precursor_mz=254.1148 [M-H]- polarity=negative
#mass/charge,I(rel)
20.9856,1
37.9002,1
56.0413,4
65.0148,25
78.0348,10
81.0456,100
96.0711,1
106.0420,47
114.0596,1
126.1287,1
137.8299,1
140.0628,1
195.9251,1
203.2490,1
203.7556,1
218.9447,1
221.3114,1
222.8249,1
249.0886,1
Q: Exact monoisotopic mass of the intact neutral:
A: 255.1219
Q: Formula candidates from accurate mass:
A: C11H17N3O4 (+0.7 ppm), C12H13N7 (-4.6 ppm), C14H16F3N (-5.5 ppm); 15 CHNOPSFCl formulas within 10 ppm
Q: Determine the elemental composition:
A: C11H17N3O4
Q: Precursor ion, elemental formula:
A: C11H16N3O4-
Q: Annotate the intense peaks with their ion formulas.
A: 106.0420 C5H4N3-, 81.0456 C4H5N2-, 65.0148 C3HN2-
Q: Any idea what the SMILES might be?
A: O=C(O)CC(C)(COC)NC(=O)c1cc(C)[nH]n1
Q: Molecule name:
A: 4-methoxy-3-methyl-3-[(5-methyl-1H-pyrazol-3-yl)formamido]butanoic acid
Q: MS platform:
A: Bruker timsTOF Pro 2
Q: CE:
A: 60 eV
Q: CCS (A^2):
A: 160.0
